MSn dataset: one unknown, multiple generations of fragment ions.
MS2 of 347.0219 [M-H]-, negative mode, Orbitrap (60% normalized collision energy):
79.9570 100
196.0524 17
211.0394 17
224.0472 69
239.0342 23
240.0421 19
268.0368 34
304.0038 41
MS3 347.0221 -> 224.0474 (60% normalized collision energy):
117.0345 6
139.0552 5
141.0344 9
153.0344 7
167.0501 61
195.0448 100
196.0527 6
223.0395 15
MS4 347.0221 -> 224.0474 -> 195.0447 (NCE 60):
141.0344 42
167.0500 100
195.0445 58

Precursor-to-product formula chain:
C16H11O7S- -(C2H3O4S)-> C14H8O3- -(CHO)-> C13H7O2-
FORMULA	C16H12O7S
SMILES	COc1ccc(-c2coc3cc(O)ccc3c2=O)cc1S(=O)(=O)O
